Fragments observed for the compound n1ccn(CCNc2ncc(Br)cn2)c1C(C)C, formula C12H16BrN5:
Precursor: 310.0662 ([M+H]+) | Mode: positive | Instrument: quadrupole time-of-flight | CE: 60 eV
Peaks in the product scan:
mz_array: [79.0421, 80.0374, 93.0452, 94.0531, 96.0684, 104.9335, 111.0920, 120.0560, 121.0638, 129.9291, 146.9558, 156.9400, 157.9603, 158.9569, 172.9714, 173.9665, 174.9634, 199.9817]
intensity_array: [12, 11, 10, 36, 19, 12, 24, 26, 25, 9, 13, 60, 88, 30, 75, 77, 12, 100]
annotation: ["C5H5N+", "C4H4N2+", "C5H5N2+", "C5H6N2+", "C5H8N2+", null, "C6H11N2+", "C6H6N3+", "C6H7N3+", null, null, "C4H2BrN2+", null, "C4H4BrN2+", null, "C4H5BrN3+", null, "C6H7BrN3+"]
